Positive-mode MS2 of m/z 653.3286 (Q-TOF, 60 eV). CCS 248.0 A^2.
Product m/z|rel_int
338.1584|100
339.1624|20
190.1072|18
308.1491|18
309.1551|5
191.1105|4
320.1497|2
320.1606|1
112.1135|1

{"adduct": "[2M+Na]+", "formula": "C16H21N5O2", "fragments": "338.1584 C16H21N5NaO2+; 308.1491 C15H19N5NaO+", "rdbe": "9", "smiles": "Cn1nc(C2CCCN2C(=O)C(CO)c2ccccc2)nc1N"}
